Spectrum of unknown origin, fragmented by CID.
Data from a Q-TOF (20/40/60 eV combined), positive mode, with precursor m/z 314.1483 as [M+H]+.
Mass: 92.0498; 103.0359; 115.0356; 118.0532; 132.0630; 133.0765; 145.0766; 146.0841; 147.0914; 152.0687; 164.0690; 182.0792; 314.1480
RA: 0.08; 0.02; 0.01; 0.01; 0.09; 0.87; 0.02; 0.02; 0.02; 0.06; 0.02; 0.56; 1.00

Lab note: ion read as [M+H]+, so M = 314.1483 - 1.0073 = 313.1410 Da.
Of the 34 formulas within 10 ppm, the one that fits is C15H18F3N3O (+2.6 ppm, RDBE 7).
Fragment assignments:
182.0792 C7H11F3NO+, loss of C8H8N2
152.0687 C6H9F3N+, loss of C9H10N2O
133.0765 C8H9N2+, loss of C7H10F3NO
132.0630 C6H8F2N+, loss of C9H11FN2O
92.0498 C6H6N+, loss of C9H13F3N2O
Formula C15H18F3N3O - structure Cc1cccn2c(CN3CCC(O)(C(F)(F)F)CC3)cnc12.
